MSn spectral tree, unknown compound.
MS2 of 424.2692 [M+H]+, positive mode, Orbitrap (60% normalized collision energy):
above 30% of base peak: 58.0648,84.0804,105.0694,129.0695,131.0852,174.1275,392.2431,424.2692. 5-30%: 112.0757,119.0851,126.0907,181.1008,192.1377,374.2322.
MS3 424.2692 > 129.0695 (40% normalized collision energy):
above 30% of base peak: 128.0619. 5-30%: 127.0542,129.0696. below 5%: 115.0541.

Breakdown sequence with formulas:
C23H38NO6+ -(C13H29NO6)-> C10H9+
{"formula": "C23H37NO6", "class": "Lipids and lipid-like molecules > Prenol lipids", "smiles": "CCN1CC2(O)CCC(OC)C34C1C(CC23)C1(O)CC(OC)C2CC4C1(O)C2OC", "name": "Lappaconine"}
